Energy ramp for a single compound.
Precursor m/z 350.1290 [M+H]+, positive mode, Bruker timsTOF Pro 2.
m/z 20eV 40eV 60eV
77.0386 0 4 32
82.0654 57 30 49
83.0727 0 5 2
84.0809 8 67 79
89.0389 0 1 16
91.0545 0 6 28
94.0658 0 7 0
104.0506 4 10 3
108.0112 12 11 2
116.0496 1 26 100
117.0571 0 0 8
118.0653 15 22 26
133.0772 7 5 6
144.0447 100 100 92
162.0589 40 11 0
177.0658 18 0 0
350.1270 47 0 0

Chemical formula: C15H19N5O3S. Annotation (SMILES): CS(=O)(=O)N1CCC(NC(=O)c2cn(-c3ccccc3)nn2)CC1.
